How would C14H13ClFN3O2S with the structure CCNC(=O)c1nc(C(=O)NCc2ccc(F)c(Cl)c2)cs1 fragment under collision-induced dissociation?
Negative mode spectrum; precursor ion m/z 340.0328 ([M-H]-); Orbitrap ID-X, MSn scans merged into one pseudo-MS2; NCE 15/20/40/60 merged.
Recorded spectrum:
**major (> 30 %)** 268.9957 [C11H7ClFN2OS-] / 83.9912 [C3H2NS-] / 50.0034
**minor (≤ 5 %)** 340.0334 [C14H12ClFN3O2S-] / 81.9757 [C3NS-] / 65.9983
